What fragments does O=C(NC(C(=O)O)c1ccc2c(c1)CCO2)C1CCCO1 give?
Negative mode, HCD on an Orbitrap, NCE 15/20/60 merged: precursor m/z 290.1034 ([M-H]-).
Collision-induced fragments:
high (>30%): 218.0821 [C12H12NO3-] 246.1136 [C14H16NO3-]
mid (5-30%): 41.9981 [CNO-] 146.0606 [C9H8NO-] 216.1028 [C13H14NO2-] 290.1044 [C15H16NO5-]
low (<5%): 43.0185 [C2H3O-] 119.0500 [C8H7O-] 144.0450 [C9H6NO-] 244.0983 [C14H14NO3-] 260.0933 [C14H14NO4-]
